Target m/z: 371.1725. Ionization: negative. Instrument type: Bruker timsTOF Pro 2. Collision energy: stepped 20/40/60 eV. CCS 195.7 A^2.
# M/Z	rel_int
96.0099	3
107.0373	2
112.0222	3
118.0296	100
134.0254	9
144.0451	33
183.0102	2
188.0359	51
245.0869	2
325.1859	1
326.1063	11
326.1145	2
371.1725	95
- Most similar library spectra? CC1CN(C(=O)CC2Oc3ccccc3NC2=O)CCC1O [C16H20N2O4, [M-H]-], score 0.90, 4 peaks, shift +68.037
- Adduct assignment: [M-H]-
- Uncharged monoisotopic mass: 372.1798
- Write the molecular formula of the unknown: C19H24N4O4
- To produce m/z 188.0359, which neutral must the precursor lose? C9H17N3O
- Please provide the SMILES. O=C1Nc2ccccc2OC1CC(=O)N1CCC(N2CCCNC2=O)CC1
- Best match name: 2-{2-oxo-2-[4-(2-oxo-1,3-diazinan-1-yl)piperidin-1-yl]ethyl}-3,4-dihydro-2H-1,4-benzoxazin-3-one
